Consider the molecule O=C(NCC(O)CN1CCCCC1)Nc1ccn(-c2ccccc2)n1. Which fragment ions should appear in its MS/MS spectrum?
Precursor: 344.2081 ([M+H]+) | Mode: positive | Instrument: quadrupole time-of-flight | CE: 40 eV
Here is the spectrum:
strong (>30%): 186.0667 [C10H8N3O+]
medium (5-30%): 142.1231 [C8H16NO+] 185.1290 [C9H17N2O2+] 160.0875 [C9H10N3+] 124.1126 [C8H14N+] 159.1499 [C8H19N2O+] 98.0969 [C6H12N+]
weak (<5%): 143.0607 [C9H7N2+] 259.1192 [C13H15N4O2+] 112.1122 [C7H14N+] 118.0655
Collision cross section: 187.7
